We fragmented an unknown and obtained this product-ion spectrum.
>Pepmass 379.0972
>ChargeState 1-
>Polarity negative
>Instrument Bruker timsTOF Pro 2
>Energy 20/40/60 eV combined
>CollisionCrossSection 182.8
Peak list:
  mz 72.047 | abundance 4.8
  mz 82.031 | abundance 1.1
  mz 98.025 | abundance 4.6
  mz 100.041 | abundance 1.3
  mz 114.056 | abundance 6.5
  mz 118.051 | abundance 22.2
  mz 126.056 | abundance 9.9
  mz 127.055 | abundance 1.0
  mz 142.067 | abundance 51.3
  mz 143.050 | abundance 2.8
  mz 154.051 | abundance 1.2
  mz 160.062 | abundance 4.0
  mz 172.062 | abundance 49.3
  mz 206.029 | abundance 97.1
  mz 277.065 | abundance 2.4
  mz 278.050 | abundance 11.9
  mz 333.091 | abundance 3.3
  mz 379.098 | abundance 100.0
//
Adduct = [M-H]-
Neutral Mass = 380.1042
Precursor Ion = C17H19N2O6S-
Fragments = 206.029 C10H8NO2S-, 172.062 C7H10NO4-, 118.051 C4H8NO3-
Formula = C17H20N2O6S
Rdbe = 9
Groups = carboxylic acid; amide; alcohol; sulfonamide; benzene ring
Smiles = CC(O)(CNC(=O)CCNS(=O)(=O)c1ccc2ccccc2c1)C(=O)O
Name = 2-hydroxy-2-methyl-3-[3-(naphthalene-2-sulfonamido)propanamido]propanoic acid
